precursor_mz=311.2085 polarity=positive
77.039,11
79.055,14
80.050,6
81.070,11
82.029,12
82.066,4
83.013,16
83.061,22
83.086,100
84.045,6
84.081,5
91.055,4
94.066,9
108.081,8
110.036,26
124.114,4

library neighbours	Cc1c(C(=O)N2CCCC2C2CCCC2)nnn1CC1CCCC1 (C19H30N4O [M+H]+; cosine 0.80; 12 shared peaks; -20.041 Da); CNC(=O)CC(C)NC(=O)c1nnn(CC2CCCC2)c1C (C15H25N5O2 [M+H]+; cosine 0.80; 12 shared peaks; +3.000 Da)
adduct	[M+H]+
candidate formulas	C12H27FN4O4 (-1.3 ppm), C15H26N4O3 (+2.4 ppm), C10H27ClN8O (+5.1 ppm), C9H27N8O2P (+5.7 ppm); 13 CHNOPSFCl formulas within 10 ppm
formula	C15H26N4O3
fragments	110.036 C4H4N3O+; 83.086 C6H11+; 83.013 C4H3O2+
name	1-(cyclopentylmethyl)-N-[3-hydroxy-2-(hydroxymethyl)-2-methylpropyl]-5-methyl-1H-1,2,3-triazole-4-carboxamide
smiles	Cc1c(C(=O)NCC(C)(CO)CO)nnn1CC1CCCC1
instrument	Bruker timsTOF Pro 2
collision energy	60 eV
ccs	180.6
